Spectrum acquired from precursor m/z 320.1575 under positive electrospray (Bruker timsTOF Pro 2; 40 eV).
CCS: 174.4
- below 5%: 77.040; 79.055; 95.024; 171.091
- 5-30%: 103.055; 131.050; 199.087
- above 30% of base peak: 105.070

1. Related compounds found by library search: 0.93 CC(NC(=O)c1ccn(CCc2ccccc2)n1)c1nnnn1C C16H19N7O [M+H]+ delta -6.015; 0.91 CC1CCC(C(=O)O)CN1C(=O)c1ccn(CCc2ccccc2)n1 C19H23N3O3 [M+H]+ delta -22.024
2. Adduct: [M+H]+
3. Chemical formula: C17H19F2N3O
4. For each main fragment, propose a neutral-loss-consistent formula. 199.087 C12H11N2O+, 105.070 C8H9+, 95.024 C4H3N2O+
5. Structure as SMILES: O=C(NCC1(C(F)F)CC1)c1ccn(CCc2ccccc2)n1
6. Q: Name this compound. N-{[1-(difluoromethyl)cyclopropyl]methyl}-1-(2-phenylethyl)-1H-pyrazole-3-carboxamide
